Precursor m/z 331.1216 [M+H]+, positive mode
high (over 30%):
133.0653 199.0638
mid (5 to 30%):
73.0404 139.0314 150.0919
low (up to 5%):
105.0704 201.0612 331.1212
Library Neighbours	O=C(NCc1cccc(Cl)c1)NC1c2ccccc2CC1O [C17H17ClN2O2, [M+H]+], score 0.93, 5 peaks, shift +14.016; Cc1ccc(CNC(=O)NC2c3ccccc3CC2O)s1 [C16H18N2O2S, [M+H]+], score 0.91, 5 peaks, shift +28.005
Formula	C18H19ClN2O2
Fragments	199.0638 C9H12ClN2O+; 150.0919 C9H12NO+; 139.0314 C8H8Cl+; 133.0653 C9H9O+; 73.0404 C2H5N2O+
Groups	alcohol, urea, benzene ring, aryl chloride
Smiles	Cc1cc(CNC(=O)NC2c3ccccc3CC2O)ccc1Cl
Name	1-[(4-chloro-3-methylphenyl)methyl]-3-(2-hydroxy-2,3-dihydro-1H-inden-1-yl)urea
Instrument	Bruker timsTOF Pro 2
Collision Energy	20 eV
Ccs	256.6
